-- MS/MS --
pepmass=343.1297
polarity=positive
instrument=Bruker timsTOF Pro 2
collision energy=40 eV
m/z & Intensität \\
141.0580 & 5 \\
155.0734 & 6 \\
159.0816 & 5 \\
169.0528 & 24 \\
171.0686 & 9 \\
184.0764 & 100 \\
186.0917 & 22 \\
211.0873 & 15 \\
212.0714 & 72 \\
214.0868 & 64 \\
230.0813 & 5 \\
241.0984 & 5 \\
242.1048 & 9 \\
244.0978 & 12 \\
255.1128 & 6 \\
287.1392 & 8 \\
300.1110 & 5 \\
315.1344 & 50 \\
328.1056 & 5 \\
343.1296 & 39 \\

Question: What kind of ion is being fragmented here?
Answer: [M+H]+
Question: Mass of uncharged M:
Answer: 342.1216
Question: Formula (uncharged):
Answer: C18H18N2O5
Question: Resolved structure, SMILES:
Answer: COc1ccc(-c2cncc(C(=O)N3CCOC(C(=O)O)C3)c2)cc1
